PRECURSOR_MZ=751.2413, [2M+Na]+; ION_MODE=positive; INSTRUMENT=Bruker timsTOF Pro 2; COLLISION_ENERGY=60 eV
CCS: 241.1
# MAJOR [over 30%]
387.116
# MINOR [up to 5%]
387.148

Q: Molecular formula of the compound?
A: C16H15F3N6O
